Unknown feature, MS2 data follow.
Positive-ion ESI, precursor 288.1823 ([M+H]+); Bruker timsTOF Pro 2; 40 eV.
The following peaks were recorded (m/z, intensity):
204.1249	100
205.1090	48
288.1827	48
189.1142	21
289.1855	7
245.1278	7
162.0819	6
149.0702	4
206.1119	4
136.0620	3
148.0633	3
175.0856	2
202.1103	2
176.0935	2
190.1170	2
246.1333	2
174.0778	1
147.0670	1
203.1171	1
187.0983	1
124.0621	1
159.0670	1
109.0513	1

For [M+H]+ the neutral molecule weighs 288.1823 - 1.0073 = 287.1750.
The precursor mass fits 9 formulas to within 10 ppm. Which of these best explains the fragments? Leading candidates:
C7H23ClFN9 +0.4 ppm, 3%
C15H21N5O +1.4 ppm, 91%
C12H22FN5O2 -2.5 ppm, 3%
C15H29NS2 +3.1 ppm, 25%
C10H21F4N5 +6.0 ppm, 2%
C15H21N5O accounts for m/z 204.1249 as C10H14N5+, something the runner-up C15H29NS2 cannot do.
Formula C15H21N5O matches the most product ion signal (+1.4 ppm, 8 rings plus double bonds).
What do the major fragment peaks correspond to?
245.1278 C12H15N5O+, loss of C3H7
205.1090 C10H13N4O+, loss of C5H9N
204.1249 C10H14N5+, loss of C5H8O
189.1142 C10H13N4+, loss of C5H9NO
136.0620 C5H6N5+, loss of C10H16O
Formula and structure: C15H21N5O; CC(C)Cc1nc(-c2cnc(C3CCCC3)nc2N)no1
